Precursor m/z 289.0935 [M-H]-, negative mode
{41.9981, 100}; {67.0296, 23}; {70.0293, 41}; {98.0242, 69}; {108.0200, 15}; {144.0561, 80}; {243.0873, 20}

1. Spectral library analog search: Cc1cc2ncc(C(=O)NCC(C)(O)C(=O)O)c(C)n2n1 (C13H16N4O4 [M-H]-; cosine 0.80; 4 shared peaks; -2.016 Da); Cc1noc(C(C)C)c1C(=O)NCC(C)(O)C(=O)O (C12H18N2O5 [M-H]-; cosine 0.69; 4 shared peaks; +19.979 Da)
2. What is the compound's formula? C13H14N4O4
3. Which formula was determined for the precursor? C13H13N4O4-
4. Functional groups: carboxylic acid; amide; alcohol; pyridine; imidazole
5. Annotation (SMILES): OC(C)(CNC(=O)c1ccc(-n2ccnc2)nc1)C(=O)O
6. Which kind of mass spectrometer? Orbitrap ID-X
7. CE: 45% (normalized)
